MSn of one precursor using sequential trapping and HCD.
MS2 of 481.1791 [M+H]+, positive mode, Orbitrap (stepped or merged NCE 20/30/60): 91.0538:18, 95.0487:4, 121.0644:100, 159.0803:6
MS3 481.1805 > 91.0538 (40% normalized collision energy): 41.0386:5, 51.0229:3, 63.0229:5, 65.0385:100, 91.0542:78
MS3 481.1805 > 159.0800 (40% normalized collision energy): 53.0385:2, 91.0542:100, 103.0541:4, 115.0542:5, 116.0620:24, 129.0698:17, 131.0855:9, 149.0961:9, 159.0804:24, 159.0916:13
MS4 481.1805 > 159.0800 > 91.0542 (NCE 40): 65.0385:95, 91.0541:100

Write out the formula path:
C26H29N2O5S+ -(C19H22N2O5S)-> C7H7+
C26H29N2O5S+ -(C15H18N2O4S)-> C11H11O+ -(C4H4O)-> C7H7+
Provide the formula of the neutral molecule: C26H28N2O5S. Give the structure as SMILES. COc1cccc(CN(C(=O)c2cc(-c3ccc4c(c3)CCCC4)on2)C2CCS(=O)(=O)C2)c1.
